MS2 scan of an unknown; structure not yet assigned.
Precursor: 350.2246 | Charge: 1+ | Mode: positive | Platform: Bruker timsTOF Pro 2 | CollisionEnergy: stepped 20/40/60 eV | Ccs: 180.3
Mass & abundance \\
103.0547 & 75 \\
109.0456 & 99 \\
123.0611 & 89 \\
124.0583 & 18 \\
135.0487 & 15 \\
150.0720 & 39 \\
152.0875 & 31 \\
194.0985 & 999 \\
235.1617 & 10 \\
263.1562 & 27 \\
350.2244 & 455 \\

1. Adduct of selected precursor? [M+H]+
2. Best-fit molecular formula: C19H28FN3O2
3. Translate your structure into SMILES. N1(C(=O)C(c2ccccc2F)N2CCOCC2)CCCC(C(C)N)C1
